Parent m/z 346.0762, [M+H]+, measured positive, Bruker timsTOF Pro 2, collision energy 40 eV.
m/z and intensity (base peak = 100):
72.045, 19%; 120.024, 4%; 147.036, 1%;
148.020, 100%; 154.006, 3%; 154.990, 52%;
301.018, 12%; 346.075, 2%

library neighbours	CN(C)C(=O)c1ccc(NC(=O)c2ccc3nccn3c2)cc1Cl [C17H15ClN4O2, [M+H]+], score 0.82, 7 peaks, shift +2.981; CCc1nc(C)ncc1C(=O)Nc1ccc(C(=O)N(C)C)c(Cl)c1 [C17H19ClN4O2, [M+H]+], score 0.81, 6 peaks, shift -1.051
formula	C17H13ClFN3O2
smiles	CN(C)C(=O)c1ccc(NC(=O)c2ccc(F)c(C#N)c2)cc1Cl
